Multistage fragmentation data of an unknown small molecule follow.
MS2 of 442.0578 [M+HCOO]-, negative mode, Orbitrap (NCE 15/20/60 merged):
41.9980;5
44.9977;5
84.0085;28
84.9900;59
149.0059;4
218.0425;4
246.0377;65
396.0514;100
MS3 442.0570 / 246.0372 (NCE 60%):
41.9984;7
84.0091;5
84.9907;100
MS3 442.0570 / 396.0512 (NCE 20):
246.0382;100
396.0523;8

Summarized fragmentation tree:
C19H15F3NO6S-, minus C6H9FO4S gives C13H6F2NO2-
C19H15F3NO6S-, minus CH2O2 gives C18H13F3NO4S-
formula	C18H14F3NO4S
smiles	c1(C(O)CNC(=O)c2ccc(OC(F)(F)F)cc2)ccc(-c2cccs2)o1
